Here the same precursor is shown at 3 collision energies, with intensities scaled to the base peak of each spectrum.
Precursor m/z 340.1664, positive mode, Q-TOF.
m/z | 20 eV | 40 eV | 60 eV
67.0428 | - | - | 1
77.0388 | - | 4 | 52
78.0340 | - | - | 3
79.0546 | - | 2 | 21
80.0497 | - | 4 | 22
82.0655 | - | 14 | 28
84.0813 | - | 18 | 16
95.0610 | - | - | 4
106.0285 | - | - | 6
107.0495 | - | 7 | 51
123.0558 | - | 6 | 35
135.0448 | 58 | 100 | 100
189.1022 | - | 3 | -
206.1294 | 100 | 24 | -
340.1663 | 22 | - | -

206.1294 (C11H16N3O+) is most intense at low collision energy but is overtaken by 135.0448 (C8H7O2+) at high collision energy.
Question: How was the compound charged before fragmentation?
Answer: [M+H]+
Question: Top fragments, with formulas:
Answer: 206.1294 C11H16N3O+, 135.0448 C8H7O2+, 123.0558 C6H7N2O+, 107.0495 C7H7O+, 84.0813 C5H10N+, 82.0655 C5H8N+, 80.0497 C5H6N+, 79.0546 C6H7+
Question: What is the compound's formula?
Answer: C19H21N3O3
Question: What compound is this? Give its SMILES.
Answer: Cc1ccc(C(=O)N2CCC(NC(=O)c3ccncc3)CC2)c(O)c1
